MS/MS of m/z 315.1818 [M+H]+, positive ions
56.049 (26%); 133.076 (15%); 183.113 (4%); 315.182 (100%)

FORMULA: C17H22N4O2
PRECURSOR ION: C17H23N4O2+
FRAGMENTS: 183.113 C9H15N2O2+, 133.076 C8H9N2+, 56.049 C3H6N+
GROUPS: urea, benzene ring, imidazole
SMILES: C1C(n2c(C)nc3ccccc32)CN1C(=O)NCC1CCCO1
INSTRUMENT: Orbitrap ID-X
COLLISION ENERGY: 20% (normalized)
